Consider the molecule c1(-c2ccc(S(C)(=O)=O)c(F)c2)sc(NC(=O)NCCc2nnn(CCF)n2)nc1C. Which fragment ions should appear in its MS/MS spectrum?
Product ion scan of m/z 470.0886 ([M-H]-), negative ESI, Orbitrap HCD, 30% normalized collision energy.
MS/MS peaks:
152.0577 7 C5H6N5O-
216.9795 14
218.9952 34
243.9903 29
258.0059 9 C10H9FNO2S2-
285.0167 100
286.0243 11
322.0530 6
347.0608 19
367.0454 10
379.0693 11
381.0485 16
